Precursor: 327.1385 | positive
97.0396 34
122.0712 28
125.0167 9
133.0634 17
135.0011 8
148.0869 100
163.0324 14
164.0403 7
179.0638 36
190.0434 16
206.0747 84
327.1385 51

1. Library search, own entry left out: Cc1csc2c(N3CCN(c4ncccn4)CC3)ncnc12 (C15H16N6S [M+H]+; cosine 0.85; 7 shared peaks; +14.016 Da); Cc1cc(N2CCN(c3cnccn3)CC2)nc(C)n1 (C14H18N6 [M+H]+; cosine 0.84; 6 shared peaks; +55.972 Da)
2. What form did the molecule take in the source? [M+H]+
3. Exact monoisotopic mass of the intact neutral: 326.1314
4. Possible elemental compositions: C16H18N6S (-0.4 ppm), C10H17F3N6O3 (-0.6 ppm), C20H19FO3 (-1.8 ppm), C15H28ClFS2 (+2.2 ppm), C14H25Cl2FN2O (-4.8 ppm); 29 CHNOPSFCl formulas within 5 ppm
5. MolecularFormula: C16H18N6S
6. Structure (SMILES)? CCc1nc(N2CCN(c3ncccn3)CC2)c2ccsc2n1
7. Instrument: Orbitrap ID-X, MSn scans merged into one pseudo-MS2
8. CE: stepped or merged NCE 20/40/45/60
